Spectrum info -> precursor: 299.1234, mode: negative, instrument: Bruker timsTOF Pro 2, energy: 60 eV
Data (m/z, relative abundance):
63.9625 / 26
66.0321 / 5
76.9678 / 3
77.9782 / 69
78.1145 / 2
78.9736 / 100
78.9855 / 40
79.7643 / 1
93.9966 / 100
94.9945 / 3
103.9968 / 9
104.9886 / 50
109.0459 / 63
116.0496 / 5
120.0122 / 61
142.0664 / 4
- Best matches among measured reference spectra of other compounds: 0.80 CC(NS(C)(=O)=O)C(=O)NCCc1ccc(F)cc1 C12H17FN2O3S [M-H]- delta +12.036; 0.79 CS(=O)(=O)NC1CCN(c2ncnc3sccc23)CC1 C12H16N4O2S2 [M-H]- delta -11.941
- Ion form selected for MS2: [M-H]-
- Formula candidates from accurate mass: C14H21FN2O2S (-0.3 ppm), C7H21FN8S2 (-2.6 ppm), C16H22ClFO2 (+4.8 ppm), C9H19ClF2N6O (+9.9 ppm); 36 CHNOPSFCl formulas within 10 ppm
- Composition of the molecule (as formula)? C14H21FN2O2S
- Main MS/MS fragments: 93.9966 CH4NO2S-; 78.9736 HNO2S-; 77.9782 CH2O2S-
- What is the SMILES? CC(Cc1ccccc1F)NC1CC(NS(C)(=O)=O)C1
